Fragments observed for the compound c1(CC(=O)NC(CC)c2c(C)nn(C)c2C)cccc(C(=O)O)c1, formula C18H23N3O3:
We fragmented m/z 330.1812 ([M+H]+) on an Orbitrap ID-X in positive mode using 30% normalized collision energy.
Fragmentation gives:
short [below 5%]: 330.1810 [C18H24N3O3+]
medium [5-30%]: 177.1025 [C10H13N2O+]	149.1072 [C9H13N2+]	111.0915 [C6H11N2+]	58.0649 [C3H8N+]
tall [above 30% of base peak]: 151.1230 [C9H15N2+]
